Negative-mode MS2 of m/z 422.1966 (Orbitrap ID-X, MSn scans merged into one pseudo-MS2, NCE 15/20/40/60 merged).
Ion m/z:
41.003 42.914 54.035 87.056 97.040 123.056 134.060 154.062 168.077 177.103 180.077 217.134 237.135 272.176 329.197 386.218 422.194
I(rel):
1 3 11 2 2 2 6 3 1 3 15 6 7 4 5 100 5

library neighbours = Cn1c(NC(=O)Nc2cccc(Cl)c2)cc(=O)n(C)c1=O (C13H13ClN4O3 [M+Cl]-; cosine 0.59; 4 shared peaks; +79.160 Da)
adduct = [M+Cl]-
formula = C20H29N5O3
fragments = 386.218 C20H28N5O3-; 237.135 C11H17N4O2-; 180.077 C8H10N3O2-; 134.060 C8H8NO-; 54.035 C3H4N-
class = Diazinanes / Piperazines
name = urapidil
smiles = COc1ccccc1N1CCN(CCCNc2cc(=O)n(C)c(=O)n2C)CC1
